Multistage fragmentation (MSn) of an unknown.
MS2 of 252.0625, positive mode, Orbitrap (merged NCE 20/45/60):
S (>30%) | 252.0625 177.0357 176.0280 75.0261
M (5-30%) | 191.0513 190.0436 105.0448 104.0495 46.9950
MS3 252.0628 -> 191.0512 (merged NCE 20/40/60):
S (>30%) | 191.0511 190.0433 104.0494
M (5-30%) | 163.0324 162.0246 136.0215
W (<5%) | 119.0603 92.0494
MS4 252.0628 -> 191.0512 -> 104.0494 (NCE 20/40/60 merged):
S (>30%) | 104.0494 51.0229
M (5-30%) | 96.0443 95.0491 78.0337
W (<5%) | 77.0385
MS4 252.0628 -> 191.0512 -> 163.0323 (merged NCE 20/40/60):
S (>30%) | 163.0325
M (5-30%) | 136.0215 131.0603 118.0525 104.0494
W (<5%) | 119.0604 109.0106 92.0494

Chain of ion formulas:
C11H14N3S2+ -(C2H5S)-> C9H9N3S+ -(CH2N)-> C8H7N2S+
1. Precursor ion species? [M+H]+
2. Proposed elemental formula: C11H13N3S2
3. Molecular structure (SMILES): CSCCNc1nc(-c2cccnc2)cs1
